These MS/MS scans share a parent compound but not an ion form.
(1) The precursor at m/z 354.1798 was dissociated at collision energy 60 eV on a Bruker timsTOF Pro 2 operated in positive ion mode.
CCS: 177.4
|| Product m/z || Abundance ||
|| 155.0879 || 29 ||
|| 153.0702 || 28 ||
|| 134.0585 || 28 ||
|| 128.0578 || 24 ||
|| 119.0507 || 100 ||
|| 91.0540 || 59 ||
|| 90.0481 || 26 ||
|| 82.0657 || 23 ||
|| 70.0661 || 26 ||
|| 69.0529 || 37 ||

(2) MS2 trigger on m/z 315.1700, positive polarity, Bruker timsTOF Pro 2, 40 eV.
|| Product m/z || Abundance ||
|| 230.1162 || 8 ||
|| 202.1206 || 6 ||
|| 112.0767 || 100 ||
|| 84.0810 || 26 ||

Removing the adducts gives 331.1906 from 354.1798 as [M+Na]+; 331.1893 from 315.1700 as [M+H-NH3]+.
Q: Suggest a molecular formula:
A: C18H25N3O3
Q: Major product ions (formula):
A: from the [M+H-NH3]+ precursor, 230.1162 C14H16NO2+, 202.1206 C13H16NO+, 112.0767 C6H10NO+, 84.0810 C5H10N+
Q: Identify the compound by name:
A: 2-methyl-2-{[1-(2-phenylacetyl)piperidin-3-yl]formamido}propanamide
Q: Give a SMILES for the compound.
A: CC(C)(NC(=O)C1CCCN(C(=O)Cc2ccccc2)C1)C(N)=O
